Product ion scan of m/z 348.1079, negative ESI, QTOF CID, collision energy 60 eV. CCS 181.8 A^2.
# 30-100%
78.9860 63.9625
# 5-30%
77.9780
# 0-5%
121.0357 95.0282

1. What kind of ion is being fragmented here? [M-H]-
2. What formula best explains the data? C18H20FNO3S
3. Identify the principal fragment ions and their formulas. 78.9860 CH3O2S-, 77.9780 CH2O2S-, 63.9625 O2S-
4. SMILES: CC(C)S(=O)(=O)CC(=O)NC(c1ccccc1)c1cccc(F)c1
5. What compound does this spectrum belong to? N-[(3-fluorophenyl)(phenyl)methyl]-2-(propane-2-sulfonyl)acetamide
